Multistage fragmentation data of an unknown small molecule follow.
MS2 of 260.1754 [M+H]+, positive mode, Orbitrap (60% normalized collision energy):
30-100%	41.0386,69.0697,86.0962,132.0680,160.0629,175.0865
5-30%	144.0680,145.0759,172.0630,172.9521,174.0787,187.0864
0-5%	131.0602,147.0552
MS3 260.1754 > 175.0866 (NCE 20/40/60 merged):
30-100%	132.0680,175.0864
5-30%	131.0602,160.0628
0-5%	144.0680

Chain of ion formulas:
C15H22N3O+ -(C5H11N)-> C10H11N2O+
What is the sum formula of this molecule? C15H21N3O
How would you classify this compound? Organoheterocyclic compounds > Quinolines and derivatives > Aminoquinolines and derivatives
In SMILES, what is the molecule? COc1cc(NC(C)CCCN)c2ncccc2c1
Compound: Primaquine
